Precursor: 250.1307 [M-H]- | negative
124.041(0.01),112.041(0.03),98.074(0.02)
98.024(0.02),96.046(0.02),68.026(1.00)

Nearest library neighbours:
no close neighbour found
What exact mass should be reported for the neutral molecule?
251.1382
Molecular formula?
C11H17N5O2
For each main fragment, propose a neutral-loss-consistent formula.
112.041 C5H6NO2-; 68.026 C2H2N3-
What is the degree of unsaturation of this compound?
6
Notes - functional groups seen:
amide; lactam
Molecular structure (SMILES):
CN1CC(C(=O)NCCCn2cncn2)CC1=O
Which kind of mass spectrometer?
Bruker timsTOF Pro 2
Collision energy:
40 eV
Collision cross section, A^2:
159.6
